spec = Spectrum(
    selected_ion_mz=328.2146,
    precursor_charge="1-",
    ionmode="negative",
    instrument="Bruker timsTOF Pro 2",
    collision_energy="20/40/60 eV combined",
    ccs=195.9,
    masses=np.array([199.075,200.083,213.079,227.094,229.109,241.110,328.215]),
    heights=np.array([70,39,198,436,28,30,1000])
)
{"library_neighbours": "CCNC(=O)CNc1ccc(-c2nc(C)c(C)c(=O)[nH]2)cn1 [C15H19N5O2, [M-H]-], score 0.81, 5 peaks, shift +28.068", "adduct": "[M-H]-", "candidate_formulas": "C18H27N5O (+1.0 ppm), C18H32FNOS (+9.2 ppm), C10H28FN7O4 (+9.7 ppm); 12 CHNOPSFCl formulas within 10 ppm", "formula": "C18H27N5O", "smiles": "Cc1nc(-c2ccc(N(C)CCC(N)C(C)C)nc2)[nH]c(=O)c1C"}
